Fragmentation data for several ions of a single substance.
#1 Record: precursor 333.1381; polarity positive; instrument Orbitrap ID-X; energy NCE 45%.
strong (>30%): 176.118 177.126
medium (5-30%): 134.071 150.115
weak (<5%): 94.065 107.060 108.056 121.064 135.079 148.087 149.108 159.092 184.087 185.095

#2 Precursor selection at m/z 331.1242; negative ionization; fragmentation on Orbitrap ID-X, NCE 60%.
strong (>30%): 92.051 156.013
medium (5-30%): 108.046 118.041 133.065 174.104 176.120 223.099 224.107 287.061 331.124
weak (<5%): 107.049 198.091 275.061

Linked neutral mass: 332.1308 from 333.1381 as [M+H]+; 332.1315 from 331.1242 as [M-H]-
1. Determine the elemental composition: C16H20N4O2S
2. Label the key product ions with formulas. from the [M+H]+ precursor, 176.118 C10H14N3+; 150.115 C9H14N2+; 135.079 C7H9N3+; 134.071 C7H8N3+
3. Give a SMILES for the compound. Cc1ccc(S(=O)(=O)Nc2ccc(N3CCCCC3)nc2)cn1
